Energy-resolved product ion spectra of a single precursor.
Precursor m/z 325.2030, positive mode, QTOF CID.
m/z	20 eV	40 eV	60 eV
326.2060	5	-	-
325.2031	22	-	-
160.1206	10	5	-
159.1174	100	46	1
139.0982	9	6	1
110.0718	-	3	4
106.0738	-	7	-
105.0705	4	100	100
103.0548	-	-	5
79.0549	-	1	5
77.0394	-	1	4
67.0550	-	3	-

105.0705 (C8H9+) becomes the base peak at high energy, while 159.1174 (C12H15+) holds that role at low energy.
Q: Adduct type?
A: [M+H]+
Q: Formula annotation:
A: C19H24N4O
Q: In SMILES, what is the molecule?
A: c1ccc(C2(C(=O)N3CCC(c4nnc[nH]4)C3)CCCC2)cc1C
